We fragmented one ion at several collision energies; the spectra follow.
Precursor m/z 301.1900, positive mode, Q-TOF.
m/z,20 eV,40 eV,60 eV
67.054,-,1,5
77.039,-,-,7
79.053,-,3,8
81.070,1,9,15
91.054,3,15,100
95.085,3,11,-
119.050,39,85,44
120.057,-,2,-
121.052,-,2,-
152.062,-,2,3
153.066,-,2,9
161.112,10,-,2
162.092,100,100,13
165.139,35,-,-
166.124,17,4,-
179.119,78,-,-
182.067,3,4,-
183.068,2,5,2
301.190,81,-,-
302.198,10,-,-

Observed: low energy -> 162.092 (C10H12NO+) base peak; high energy -> 91.054 (C7H7+) base peak.
1. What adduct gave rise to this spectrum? [M+H-CH3OH]+
2. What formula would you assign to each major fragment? 179.119 C10H15N2O+, 166.124 C10H16NO+, 165.139 C10H17N2+, 162.092 C10H12NO+, 119.050 C8H7O+, 95.085 C7H11+, 91.054 C7H7+, 81.070 C6H9+
3. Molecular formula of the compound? C19H28N2O3
4. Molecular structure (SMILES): C(CNC(=O)CC1CCCCC1)NC(=O)c1cccc(COC)c1
